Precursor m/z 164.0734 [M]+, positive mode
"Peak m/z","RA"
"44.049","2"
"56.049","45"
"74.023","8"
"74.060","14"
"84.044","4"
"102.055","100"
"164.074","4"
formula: C6H14NO2S+
class: Organic acids and derivatives > Carboxylic acids and derivatives > Amino acids, peptides, and analogues
np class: Amino acids and Peptides / Small peptides / Aminoacids
groups: carboxylic acid, primary amine
name: S-Methyl-L-methionine
smiles: C[S+](C)CCC(N)C(=O)O
reported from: Arabidopsis thaliana
instrument: Orbitrap ID-X
collision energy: merged NCE 15/20/60
